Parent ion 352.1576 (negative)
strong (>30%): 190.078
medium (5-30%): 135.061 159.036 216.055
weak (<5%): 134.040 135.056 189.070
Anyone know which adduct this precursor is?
[M-H]-
Anyone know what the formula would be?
C19H20FN5O
Peak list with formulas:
190.078 C10H9FN3-, 159.036 C9H4FN2-
Hydrogen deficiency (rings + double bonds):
12
Assigned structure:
Cc1n[nH]c(NC(=O)C2CCn3c(cnc3C)C2)c1-c1cccc(F)c1
Instrument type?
Bruker timsTOF Pro 2
CE:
60 eV
Collision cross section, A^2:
187.9
